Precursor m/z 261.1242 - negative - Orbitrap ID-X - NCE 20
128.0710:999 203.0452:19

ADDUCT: [M-H]-
FORMULA: C14H18N2O3
SMILES: Cc1cccc(NC(=O)N2CCC(C(=O)O)CC2)c1
